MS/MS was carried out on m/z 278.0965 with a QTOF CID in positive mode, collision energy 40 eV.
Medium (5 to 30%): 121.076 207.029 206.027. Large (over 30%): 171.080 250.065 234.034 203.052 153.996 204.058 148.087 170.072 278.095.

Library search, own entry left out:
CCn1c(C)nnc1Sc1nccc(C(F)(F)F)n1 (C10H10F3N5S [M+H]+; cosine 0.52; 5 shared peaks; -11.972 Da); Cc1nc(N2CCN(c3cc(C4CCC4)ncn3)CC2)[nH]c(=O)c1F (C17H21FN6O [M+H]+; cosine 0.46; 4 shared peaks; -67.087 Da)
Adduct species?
[M+H]+
Best-fit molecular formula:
C13H15N3O2S
Parent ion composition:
C13H16N3O2S+
Peak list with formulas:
250.065 C11H12N3O2S+, 234.034 C10H8N3O2S+, 204.058 C10H10N3S+, 153.996 C6H4NO2S+, 121.076 C7H9N2+
Double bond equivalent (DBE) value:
8
Groups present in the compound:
carboxylic acid; pyrazole; thiazole
What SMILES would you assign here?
CCn1nc(C)c(C=Cc2ncc(C(=O)O)s2)c1C
